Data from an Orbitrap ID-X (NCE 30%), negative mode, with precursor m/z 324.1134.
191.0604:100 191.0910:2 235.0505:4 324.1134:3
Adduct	[M-H]-
Candidate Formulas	C11H13F2N9O (-1.3 ppm), C16H15F4N3 (+1.4 ppm), C21H15N3O (-2.6 ppm); 22 CHNOPSFCl formulas within 5 ppm
Formula	C21H15N3O
Rdbe	16
Groups	amide, nitrile, benzene ring, pyridine
Name	1-cyano-N-(2-methylphenyl)pyrrolo[2,1-a]isoquinoline-3-carboxamide
Smiles	c1ccc(NC(=O)c2cc(C#N)c3c4ccccc4ccn23)c(C)c1
